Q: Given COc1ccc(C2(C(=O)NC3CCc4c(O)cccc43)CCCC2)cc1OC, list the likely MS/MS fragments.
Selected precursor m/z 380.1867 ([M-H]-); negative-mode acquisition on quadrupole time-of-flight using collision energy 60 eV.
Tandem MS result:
[102.0479, 6]
[103.0548, 18]
[130.0424, 54]
[131.0507, 100]
[147.0825, 2]
[174.0686, 4]
[175.0759, 8]
Ion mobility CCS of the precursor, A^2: 190.9
